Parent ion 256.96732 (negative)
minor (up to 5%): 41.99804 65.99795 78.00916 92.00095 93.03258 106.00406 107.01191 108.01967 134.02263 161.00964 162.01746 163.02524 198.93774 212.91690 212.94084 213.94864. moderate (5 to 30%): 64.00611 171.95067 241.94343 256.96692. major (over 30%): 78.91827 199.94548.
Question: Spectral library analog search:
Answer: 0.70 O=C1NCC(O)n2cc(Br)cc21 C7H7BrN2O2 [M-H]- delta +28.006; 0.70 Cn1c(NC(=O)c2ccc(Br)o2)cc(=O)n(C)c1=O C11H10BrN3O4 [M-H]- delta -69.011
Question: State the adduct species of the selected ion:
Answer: [M-H]-
Question: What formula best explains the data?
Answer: C7H7BrN4O2
Question: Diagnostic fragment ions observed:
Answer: 78.91827 = bromide
Question: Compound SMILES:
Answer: Cn1c(=O)c2[nH]c(Br)nc2n(C)c1=O
Question: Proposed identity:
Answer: 8-Bromotheophylline
Question: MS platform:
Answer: Orbitrap ID-X
Question: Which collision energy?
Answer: 60% (normalized)
